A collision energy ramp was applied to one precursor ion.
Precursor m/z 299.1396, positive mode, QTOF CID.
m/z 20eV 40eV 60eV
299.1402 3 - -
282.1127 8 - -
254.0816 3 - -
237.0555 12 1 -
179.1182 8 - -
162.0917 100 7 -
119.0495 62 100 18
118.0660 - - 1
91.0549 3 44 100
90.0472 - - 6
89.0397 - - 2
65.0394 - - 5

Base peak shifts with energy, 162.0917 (C10H12NO+) first, then 91.0549 (C7H7+) at the top of the ramp.
{"adduct": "[M+H]+", "fragments": "237.0555 C15H9O3+; 162.0917 C10H12NO+; 119.0495 C8H7O+; 91.0549 C7H7+", "formula": "C17H18N2O3", "name": "3-[(2-carbamoylphenoxy)methyl]-N,N-dimethylbenzamide", "smiles": "CN(C)C(=O)c1cccc(COc2ccccc2C(N)=O)c1"}
